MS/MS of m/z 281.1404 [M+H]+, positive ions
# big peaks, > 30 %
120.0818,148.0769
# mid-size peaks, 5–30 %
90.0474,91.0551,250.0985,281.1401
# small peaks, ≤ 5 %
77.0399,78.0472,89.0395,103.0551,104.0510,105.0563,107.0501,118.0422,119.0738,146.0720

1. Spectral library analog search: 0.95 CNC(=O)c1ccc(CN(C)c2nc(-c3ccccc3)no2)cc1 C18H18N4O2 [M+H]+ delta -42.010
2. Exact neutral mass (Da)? 280.1324
3. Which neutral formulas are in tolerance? C16H16N4O (+2.5 ppm), C12H21FO6 (+3.2 ppm), C15H21ClN2O (-4.0 ppm), C15H20O5 (+7.3 ppm), C9H13FN10 (+8.0 ppm); 20 CHNOPSFCl formulas within 10 ppm
4. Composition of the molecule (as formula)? C16H16N4O
5. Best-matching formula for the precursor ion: C16H17N4O+
6. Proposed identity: 4-{[(5-cyanopyridin-2-yl)(methyl)amino]methyl}-N-methylbenzamide
7. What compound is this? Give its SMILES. CNC(=O)c1ccc(CN(C)c2ccc(C#N)cn2)cc1
8. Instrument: Bruker timsTOF Pro 2
9. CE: stepped 20/40/60 eV
10. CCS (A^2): 173.9
